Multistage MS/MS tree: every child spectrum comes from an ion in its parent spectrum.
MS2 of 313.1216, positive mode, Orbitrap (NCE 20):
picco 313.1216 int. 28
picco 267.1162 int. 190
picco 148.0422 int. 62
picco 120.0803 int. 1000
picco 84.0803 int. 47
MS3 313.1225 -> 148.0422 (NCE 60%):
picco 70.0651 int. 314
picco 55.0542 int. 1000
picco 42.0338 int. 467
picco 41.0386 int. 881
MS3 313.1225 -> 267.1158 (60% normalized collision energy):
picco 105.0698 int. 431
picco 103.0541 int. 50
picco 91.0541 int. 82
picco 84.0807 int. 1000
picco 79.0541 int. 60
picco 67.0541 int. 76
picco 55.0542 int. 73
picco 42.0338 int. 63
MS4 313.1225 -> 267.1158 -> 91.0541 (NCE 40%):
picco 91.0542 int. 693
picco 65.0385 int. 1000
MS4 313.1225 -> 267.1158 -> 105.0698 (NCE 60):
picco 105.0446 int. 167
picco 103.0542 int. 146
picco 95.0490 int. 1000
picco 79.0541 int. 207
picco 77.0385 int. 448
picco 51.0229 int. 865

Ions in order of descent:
C14H21N2O4S+ -(C9H11NO2)-> C5H10NO2S+
C14H21N2O4S+ -(CH2O2)-> C13H19N2O2S+ -(C6H12N2O2S)-> C7H7+
C14H21N2O4S+ -(CH2O2)-> C13H19N2O2S+ -(C5H10N2O2S)-> C8H9+
ADDUCT	[M+H]+
FORMULA	C14H20N2O4S
SMILES	c1cccc(CC(NS(=O)(=O)N2CCCC2C)C(=O)O)c1
